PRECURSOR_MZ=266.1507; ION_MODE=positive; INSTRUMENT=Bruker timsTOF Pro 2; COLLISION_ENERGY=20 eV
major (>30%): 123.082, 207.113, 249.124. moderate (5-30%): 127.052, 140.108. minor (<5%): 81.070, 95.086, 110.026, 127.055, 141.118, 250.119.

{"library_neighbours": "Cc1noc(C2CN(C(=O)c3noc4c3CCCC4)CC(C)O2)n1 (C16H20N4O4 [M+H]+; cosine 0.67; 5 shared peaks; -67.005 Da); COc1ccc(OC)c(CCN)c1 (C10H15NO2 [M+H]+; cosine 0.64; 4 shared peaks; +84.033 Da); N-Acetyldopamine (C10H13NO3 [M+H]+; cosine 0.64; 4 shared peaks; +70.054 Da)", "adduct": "[M+H]+", "candidate_formulas": "C10H20FN3O4 (-1.4 ppm), C13H19N3O3 (+2.9 ppm), C7H20N7O2P (+6.8 ppm); 11 CHNOPSFCl formulas within 10 ppm", "formula": "C13H19N3O3", "fragments": "249.124 C13H17N2O3+, 207.113 C11H15N2O2+, 140.108 C8H14NO+, 127.052 C5H7N2O2+, 123.082 C8H11O+", "smiles": "Cc1ocnc1C(=O)NC1(CC(N)=O)CCCCC1"}
